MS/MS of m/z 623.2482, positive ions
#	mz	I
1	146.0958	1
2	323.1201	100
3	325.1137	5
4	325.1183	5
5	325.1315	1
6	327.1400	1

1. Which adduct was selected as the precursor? [2M+Na]+
2. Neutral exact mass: 300.1296
3. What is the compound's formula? C17H20N2OS
4. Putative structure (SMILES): Cc1csc(C2CCN(C(=O)Cc3ccccc3)CC2)n1
5. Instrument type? Bruker timsTOF Pro 2
6. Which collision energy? 20 eV
7. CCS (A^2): 256.4
